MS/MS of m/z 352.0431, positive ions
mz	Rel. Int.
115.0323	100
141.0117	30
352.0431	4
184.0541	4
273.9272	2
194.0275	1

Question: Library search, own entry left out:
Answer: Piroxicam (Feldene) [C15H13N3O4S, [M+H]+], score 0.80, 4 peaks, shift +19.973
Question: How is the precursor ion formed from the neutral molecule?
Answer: [M+H]+
Question: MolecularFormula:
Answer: C14H13N3O4S2
Question: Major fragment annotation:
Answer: 184.0541 C7H10N3OS+, 141.0117 C5H5N2OS+, 115.0323 C4H7N2S+
Question: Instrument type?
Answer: Orbitrap ID-X
Question: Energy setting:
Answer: NCE 20%
